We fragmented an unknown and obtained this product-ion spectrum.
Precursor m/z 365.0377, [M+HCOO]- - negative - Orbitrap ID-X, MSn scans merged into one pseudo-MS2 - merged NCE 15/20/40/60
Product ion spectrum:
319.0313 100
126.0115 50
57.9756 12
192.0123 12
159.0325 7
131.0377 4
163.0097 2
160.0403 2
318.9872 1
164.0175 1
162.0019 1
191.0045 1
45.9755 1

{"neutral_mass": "320.0386", "formula": "C15H13ClN2O2S", "smiles": "S=C(NCc1ccc2c(c1)OCO2)Nc1ccc(Cl)cc1"}
